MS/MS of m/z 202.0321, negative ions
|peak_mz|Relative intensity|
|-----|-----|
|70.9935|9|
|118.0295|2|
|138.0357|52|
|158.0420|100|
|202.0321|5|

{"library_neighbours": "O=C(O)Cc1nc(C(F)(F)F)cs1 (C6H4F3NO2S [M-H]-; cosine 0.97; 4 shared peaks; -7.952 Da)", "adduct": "[M-H]-", "formula": "C8H7F2NO3", "precursor_ion": "C8H6F2NO3-", "neutral_losses": "CO2 (carbon dioxide) to 158.0420", "smiles": "O=C(O)c1oc(C2CC2)nc1C(F)F", "name": "2-cyclopropyl-4-(difluoromethyl)-1,3-oxazole-5-carboxylic acid", "instrument": "Orbitrap ID-X", "collision_energy": "NCE 20"}
